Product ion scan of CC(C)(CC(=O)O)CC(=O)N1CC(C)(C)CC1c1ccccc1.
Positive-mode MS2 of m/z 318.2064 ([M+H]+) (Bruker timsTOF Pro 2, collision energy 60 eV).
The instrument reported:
72.081 12
83.049 17
91.055 68
105.071 8
115.055 49
117.071 100
129.070 16
131.086 12
CCS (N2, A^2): 175.2
